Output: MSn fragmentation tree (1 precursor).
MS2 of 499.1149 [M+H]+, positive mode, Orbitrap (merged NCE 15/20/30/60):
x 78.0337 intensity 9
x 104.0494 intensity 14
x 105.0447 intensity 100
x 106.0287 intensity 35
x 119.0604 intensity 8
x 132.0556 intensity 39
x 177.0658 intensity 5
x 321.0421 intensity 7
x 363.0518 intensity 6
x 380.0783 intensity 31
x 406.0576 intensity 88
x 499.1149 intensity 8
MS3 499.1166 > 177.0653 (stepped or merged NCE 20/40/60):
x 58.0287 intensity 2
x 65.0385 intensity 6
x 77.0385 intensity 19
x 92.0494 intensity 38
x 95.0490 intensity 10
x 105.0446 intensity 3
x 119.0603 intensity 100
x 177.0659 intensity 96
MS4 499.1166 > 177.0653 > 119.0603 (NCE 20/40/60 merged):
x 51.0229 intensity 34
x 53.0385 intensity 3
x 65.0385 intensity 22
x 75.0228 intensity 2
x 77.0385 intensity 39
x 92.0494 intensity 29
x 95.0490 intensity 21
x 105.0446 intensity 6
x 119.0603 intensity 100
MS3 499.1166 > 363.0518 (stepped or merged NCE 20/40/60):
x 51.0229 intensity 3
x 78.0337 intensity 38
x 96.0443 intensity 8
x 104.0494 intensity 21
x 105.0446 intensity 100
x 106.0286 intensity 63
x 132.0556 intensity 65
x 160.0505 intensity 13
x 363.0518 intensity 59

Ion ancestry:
C23H18F3N6O2S+ -(C14H9F3N4S)-> C9H9N2O2+ -(C2H2O2)-> C7H7N2+
C23H18F3N6O2S+ -(C7H8N2O)-> C16H10F3N4OS+
Predicted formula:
C23H17F3N6O2S
Annotated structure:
O=C(CSc1nnc(-c2ccncc2)n1-c1cccc(C(F)(F)F)c1)NC(=O)Nc1ccccc1
Name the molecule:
N-phenyl-N'-[({5-(4-pyridinyl)-4-[3-(trifluoromethyl)phenyl]-4H-1,2,4-triazol-3-yl}sulfanyl)acetyl]urea
